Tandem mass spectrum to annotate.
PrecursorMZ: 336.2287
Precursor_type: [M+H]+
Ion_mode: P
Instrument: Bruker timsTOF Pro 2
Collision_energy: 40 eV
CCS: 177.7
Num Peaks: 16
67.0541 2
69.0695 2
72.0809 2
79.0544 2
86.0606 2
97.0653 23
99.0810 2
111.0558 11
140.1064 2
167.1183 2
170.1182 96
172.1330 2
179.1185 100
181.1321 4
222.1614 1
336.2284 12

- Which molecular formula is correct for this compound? C18H29N3O3
- Connectivity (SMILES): Cn1ccnc1C1OCCCC1CN1CCOC2(CCOCC2)C1
